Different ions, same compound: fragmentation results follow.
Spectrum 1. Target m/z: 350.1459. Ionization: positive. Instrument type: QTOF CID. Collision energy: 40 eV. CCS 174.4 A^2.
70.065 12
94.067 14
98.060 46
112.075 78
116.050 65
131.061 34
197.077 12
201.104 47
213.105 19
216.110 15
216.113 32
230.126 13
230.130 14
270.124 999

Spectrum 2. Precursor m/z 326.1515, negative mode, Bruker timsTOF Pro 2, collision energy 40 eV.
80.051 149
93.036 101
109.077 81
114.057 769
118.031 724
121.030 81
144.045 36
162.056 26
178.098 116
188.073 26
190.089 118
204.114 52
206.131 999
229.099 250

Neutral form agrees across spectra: 327.1567 from 350.1459 as [M+Na]+; 327.1588 from 326.1515 as [M-H]-.
Q: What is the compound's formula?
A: C18H21N3O3
Q: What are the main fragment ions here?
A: from the [M-H]- precursor, 229.099 C13H13N2O2-; 206.131 C11H16N3O-; 190.089 C11H12NO2-; 118.031 C7H4NO-; 80.051 C5H6N-
Q: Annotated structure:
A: Cn1cccc1CNC(=O)C1CCCN1C(=O)c1ccccc1O
